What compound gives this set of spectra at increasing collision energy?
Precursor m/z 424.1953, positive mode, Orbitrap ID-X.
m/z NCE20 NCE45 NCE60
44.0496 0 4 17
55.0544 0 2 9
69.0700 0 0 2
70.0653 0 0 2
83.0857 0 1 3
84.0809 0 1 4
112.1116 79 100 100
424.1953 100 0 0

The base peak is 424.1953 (C20H25F3N5O2+) when the collision energy is low and 112.1116 (C7H14N+) when it is high.
So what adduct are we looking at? [M+H]+. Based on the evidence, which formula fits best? C20H24F3N5O2. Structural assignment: CC1CCCCN1CC(=O)Nc1ccc(F)c(NC(=O)c2cnn(C)c2C(F)F)c1.
